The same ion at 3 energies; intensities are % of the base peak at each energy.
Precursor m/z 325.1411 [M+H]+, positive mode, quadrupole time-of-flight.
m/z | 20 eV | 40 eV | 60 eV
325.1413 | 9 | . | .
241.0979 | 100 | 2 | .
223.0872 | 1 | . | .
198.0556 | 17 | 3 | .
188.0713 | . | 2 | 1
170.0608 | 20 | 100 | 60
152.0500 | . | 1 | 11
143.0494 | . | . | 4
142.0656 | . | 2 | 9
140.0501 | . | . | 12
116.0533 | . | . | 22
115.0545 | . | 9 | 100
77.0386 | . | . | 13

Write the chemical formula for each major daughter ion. 241.0979 C14H13N2O2+; 198.0556 C12H8NO2+; 170.0608 C11H8NO+; 152.0500 C11H6N+; 140.0501 C10H6N+; 77.0386 C6H5+. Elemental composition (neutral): C16H16N6O2. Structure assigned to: N-[1-(1-methyl-1H-1,2,3,4-tetrazol-5-yl)ethyl]-4-phenoxypyridine-2-carboxamide. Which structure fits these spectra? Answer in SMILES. CC(NC(=O)c1cc(Oc2ccccc2)ccn1)c1nnnn1C.
